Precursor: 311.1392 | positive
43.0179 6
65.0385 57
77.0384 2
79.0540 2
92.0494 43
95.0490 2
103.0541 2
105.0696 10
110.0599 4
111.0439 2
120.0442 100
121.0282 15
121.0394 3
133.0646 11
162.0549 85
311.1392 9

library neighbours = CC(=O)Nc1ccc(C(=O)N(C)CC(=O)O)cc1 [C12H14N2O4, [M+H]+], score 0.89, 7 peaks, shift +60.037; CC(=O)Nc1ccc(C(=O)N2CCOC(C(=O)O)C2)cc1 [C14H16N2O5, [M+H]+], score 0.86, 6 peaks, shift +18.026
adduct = [M+H]+
formula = C18H18N2O3
diagnostic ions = 77.0384 = phenyl
rdbe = 11
groups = amide; benzene ring
smiles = CC(=O)Nc1ccc(C(=O)NCC2COc3ccccc32)cc1
instrument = Orbitrap ID-X, MSn scans merged into one pseudo-MS2
collision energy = NCE 20/30/40/60 merged
